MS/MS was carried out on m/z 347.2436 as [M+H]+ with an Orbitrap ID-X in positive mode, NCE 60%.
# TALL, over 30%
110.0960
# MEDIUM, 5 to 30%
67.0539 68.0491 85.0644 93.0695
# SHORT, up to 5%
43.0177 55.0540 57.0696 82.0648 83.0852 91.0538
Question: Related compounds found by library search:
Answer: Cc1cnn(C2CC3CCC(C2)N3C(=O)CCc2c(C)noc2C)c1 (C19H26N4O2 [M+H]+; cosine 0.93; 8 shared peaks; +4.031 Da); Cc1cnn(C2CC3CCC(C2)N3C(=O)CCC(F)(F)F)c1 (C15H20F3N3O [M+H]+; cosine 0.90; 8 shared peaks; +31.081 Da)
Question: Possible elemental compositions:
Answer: C9H28F2N10O2 (-0.4 ppm), C19H30N4O2 (-1.6 ppm), C16H31FN4O3 (-4.9 ppm); 9 CHNOPSFCl formulas within 5 ppm
Question: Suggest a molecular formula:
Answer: C19H30N4O2
Question: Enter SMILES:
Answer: CC(C)(C)c1cn(C2CC3CCC(C2)N3C(=O)C2CCOCC2)nn1
